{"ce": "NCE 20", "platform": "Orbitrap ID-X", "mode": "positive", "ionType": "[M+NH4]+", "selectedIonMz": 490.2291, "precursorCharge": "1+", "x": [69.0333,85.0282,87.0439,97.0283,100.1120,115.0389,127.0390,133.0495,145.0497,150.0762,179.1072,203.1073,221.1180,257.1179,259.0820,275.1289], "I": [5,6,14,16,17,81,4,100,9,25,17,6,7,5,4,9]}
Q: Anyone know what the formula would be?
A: C22H32O11
Q: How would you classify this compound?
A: Carbohydrates and carbohydrate conjugates
Q: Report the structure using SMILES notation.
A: C1(O)C(O)C(COC2OCC(O)(CO)C2O)OC(Oc2ccc(O)c(CC=C(C)C)c2)C1O
